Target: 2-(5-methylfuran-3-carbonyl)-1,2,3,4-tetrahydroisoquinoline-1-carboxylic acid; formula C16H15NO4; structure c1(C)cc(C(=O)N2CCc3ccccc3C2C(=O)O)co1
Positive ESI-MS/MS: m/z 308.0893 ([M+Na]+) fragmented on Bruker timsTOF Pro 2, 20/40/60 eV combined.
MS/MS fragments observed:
308.0901 | 100
264.1017 | 7
154.0637 | 48
149.0213 | 19
132.0810 | 48
105.0698 | 5
99.0787 | 2
Ion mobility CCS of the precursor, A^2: 177.1
